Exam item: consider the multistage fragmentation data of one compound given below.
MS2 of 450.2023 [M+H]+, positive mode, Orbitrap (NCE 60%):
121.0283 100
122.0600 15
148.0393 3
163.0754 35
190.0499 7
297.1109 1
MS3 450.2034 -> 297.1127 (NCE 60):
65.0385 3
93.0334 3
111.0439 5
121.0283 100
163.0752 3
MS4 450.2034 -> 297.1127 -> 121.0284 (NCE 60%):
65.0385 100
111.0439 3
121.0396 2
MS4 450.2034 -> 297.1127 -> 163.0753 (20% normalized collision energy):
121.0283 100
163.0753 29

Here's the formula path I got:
C25H28N3O5+ -(C7H11N3O)-> C18H17O4+ -(C11H12O2)-> C7H5O2+
C25H28N3O5+ -(C7H11N3O)-> C18H17O4+ -(C8H6O2)-> C10H11O2+
- Top-ranked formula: C25H27N3O5
- Top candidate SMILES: c1cc(OCCC)ccc1C(O)=C1C(=O)C(=O)N(CCCn2ccnc2)C1c1ccc(C)o1
